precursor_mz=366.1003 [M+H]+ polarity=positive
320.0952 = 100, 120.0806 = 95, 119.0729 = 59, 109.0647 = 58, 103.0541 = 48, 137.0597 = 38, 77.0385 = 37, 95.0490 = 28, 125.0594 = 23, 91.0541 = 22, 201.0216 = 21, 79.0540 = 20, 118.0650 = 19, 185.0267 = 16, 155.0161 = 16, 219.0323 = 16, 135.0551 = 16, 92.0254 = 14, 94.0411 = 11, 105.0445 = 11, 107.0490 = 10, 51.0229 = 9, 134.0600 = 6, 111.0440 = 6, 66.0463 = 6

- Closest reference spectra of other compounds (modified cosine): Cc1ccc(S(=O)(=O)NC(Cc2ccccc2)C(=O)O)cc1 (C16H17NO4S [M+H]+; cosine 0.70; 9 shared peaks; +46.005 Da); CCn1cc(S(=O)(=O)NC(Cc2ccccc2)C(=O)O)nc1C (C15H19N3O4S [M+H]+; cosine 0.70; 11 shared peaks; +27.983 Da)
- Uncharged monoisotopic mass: 365.0933
- Provide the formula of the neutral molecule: C17H19NO6S
- Are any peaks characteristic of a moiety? 120.0806 = phenylalanine immonium, 91.0541 = benzyl/tropylium, 77.0385 = phenyl
- Key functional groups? carboxylic acid; methoxy; sulfonamide; benzene ring
- Suggested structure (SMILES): O=S(=O)(NC(Cc1ccccc1)C(=O)O)c1cc(OC)ccc1OC
- Instrument: Orbitrap ID-X, MSn scans merged into one pseudo-MS2
- CE: NCE 15/20/40/60 merged
